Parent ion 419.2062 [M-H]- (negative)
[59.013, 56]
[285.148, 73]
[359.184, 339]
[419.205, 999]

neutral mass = 420.2148
formula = C23H32O7
diagnostic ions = 59.013 = acetate or sugar cross-ring ion
class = Diterpenoids
smiles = COC(=O)C1(C)CCC(O)C2(C)c3c(O)cc(C(C)C)cc3C(O)C(OC(C)=O)C12
instrument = Orbitrap ID-X
collision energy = NCE 20
